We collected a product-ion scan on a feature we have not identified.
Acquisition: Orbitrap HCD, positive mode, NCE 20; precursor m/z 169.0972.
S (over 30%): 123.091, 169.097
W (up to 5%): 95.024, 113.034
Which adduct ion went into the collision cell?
[M+H]+
From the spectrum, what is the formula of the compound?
C8H12N2O2
In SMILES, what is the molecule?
Cc1nn(CC(=O)O)c(C)c1C
